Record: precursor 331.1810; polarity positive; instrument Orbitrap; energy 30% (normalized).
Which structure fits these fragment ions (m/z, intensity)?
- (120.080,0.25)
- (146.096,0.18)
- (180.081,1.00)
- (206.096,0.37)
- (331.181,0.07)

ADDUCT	[M+H]+
PRECURSOR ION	C22H23N2O+
FRAGMENTS	206.096 C15H12N+, 180.081 C13H10N+, 146.096 C10H12N+, 120.080 C8H10N+
FORMULA	C22H22N2O
SMILES	Cc1ccc(NCC(O)Cn2c3ccccc3c3ccccc32)cc1
